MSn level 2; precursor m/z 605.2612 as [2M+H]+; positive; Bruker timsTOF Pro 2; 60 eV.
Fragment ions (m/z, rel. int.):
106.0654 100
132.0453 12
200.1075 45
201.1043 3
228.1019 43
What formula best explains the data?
C16H18N2O4
Compound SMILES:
O=C(O)CNC(=O)Cc1ccc(NC(=O)C2CC=CC2)cc1
